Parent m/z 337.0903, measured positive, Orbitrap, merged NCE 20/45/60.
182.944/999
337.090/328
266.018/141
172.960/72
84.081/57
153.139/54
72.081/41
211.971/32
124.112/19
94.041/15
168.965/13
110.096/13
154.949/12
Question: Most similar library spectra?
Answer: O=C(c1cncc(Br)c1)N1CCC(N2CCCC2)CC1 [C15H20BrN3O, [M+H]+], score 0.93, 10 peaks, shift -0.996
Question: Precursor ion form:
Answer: [M+H]+
Question: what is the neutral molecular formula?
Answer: C16H21BrN2O
Question: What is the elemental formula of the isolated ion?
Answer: C16H22BrN2O+
Question: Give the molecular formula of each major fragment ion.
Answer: 266.018 C12H13BrNO+; 211.971 C8H7BrNO+; 182.944 C7H4BrO+; 153.139 C9H17N2+; 84.081 C5H10N+; 72.081 C4H10N+
Question: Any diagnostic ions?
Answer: 84.081 = tetrahydropyridinium (piperidine type)
Question: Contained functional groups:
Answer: amide; tertiary amine; benzene ring; piperidine; pyrrolidine; aryl bromide
Question: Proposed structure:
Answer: O=C(c1cccc(Br)c1)N1CCC(N2CCCC2)CC1
